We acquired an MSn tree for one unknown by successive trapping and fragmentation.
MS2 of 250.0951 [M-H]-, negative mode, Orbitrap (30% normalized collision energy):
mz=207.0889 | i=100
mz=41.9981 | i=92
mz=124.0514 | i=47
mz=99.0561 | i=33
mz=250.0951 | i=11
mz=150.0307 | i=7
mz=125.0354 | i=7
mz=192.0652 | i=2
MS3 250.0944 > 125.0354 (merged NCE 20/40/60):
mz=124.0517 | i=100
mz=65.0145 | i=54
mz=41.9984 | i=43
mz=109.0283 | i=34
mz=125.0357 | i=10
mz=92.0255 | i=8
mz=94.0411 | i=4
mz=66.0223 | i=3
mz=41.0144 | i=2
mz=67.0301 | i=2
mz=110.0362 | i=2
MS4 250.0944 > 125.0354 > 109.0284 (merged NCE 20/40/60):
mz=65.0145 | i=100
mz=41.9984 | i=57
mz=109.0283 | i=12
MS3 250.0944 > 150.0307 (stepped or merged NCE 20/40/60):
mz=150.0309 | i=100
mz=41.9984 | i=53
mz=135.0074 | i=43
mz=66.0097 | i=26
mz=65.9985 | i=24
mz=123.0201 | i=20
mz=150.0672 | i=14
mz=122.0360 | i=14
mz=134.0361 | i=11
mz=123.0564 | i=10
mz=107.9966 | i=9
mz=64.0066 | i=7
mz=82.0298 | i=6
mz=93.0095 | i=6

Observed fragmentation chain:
C10H12N5O3- -(C5H7N3O)-> C5H5N2O2-
C10H12N5O3- -(C4H8N2O)-> C6H4N3O2-
{"formula": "C10H13N5O3", "smiles": "COc1nccc(NC(=O)N2CCNC(=O)C2)n1"}
